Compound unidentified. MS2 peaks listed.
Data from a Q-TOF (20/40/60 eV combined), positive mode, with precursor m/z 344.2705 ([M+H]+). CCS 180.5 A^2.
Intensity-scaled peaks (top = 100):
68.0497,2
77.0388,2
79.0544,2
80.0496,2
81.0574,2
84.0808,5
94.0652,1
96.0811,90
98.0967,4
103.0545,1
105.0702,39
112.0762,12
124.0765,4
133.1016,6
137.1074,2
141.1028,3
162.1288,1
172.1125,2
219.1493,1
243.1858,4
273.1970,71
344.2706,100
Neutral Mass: 343.2624
Precursor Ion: C21H34N3O+
Fragments: 273.1970 C17H25N2O+; 105.0702 C8H9+; 96.0811 C6H10N+
Neutral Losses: C4H9N (pyrrolidine) to 273.1970
Formula: C21H33N3O
Rdbe: 7
Smiles: Cc1ccccc1CC(C)NC(=O)CN1CCCC(N2CCCC2)C1
